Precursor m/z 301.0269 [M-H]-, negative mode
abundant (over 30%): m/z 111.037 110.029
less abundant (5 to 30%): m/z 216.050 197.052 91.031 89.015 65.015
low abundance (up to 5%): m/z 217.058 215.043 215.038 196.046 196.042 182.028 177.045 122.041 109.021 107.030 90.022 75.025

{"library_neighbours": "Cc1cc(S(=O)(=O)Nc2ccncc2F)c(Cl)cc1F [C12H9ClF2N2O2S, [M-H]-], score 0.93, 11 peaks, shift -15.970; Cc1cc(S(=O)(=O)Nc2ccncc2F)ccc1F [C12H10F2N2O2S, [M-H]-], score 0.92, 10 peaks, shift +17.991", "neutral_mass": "302.0337", "candidate_formulas": "C12H9F3N2O2S (+1.6 ppm), C10H11F4O4P (+3.5 ppm), C11H14ClF3O2S (-4.4 ppm), C12H12FO6P (-4.6 ppm), C10H13ClF2O6 (-8.9 ppm); 71 CHNOPSFCl formulas within 10 ppm", "formula": "C12H9F3N2O2S", "fragments": "111.037 C5H4FN2-, 107.030 C7H4F-, 91.031 C5H3N2-, 89.015 C5HN2-", "smiles": "Cc1cc(S(=O)(=O)Nc2ccncc2F)c(F)cc1F", "instrument": "Bruker timsTOF Pro 2", "collision_energy": "60 eV", "ccs": "158.6"}
